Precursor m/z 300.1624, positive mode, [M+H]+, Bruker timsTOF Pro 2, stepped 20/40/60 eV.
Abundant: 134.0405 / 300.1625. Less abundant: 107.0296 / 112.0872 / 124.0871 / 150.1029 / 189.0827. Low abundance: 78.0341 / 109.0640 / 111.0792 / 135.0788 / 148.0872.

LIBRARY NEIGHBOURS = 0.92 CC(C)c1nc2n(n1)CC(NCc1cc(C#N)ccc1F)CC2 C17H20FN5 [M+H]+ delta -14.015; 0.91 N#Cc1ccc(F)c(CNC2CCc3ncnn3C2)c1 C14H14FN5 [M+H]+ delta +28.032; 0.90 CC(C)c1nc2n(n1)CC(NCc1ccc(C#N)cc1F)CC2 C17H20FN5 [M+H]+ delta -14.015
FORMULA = C16H18FN5
PRECURSOR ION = C16H19FN5+
FRAGMENTS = 189.0827 C11H10FN2+, 150.1029 C8H12N3+, 134.0405 C8H5FN+, 124.0871 C6H10N3+, 107.0296 C7H4F+
RDBE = 10
GROUPS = secondary amine, nitrile, benzene ring, aryl fluoride
SMILES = C1(NCc2ccc(C#N)cc2F)CCc2nc(CC)nn2C1
